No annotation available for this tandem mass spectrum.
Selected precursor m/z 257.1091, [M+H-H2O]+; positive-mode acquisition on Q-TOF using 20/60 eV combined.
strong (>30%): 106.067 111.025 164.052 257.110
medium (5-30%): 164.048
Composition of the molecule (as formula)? C15H15FN2O2. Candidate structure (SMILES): O=C(CCCc1ccccn1)Nc1cc(F)ccc1O.
